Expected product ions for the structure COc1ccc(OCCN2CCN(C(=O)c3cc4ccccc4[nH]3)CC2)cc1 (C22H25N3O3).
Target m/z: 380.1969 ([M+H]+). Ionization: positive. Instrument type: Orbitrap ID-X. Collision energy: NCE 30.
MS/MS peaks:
113.1072:6 / 144.0444:36 / 187.0868:4 / 235.1448:2 / 237.1603:100 / 256.1451:2 / 263.1396:4 / 380.1981:3
